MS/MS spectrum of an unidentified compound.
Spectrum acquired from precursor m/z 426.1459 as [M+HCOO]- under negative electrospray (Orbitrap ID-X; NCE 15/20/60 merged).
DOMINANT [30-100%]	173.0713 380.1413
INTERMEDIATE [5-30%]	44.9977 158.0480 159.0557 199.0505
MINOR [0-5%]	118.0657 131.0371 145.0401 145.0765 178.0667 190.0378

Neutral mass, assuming [M+HCOO]-: 426.1459 - 44.9982 = 381.1477 Da.
Accurate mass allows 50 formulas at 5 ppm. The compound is C21H20FN3O3 (-3.1 ppm, 13 rings plus double bonds).
So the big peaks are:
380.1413 C21H19FN3O3-, loss of formic acid from the adduct (CH2O2)
199.0505 C11H7N2O2-, loss of C11H14FNO3
173.0713 C10H9N2O-, loss of C12H12FNO4
159.0557 C9H7N2O-, loss of C13H14FNO4
145.0401 C8H5N2O-, loss of C14H16FNO4
Likely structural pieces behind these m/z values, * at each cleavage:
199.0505 *C(=O)Cn1c(C)nc2ccccc2c1=O
173.0713 *Cn1c(C)nc2ccccc2c1=O
159.0557 *n1c(C)nc2ccccc2c1=O
145.0401 *c1nc2ccccc2c(=O)n1*
Assigned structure COc1cc2c(cc1F)CCC2NC(=O)Cn1c(C)nc2ccccc2c1=O; molecular formula C21H20FN3O3.
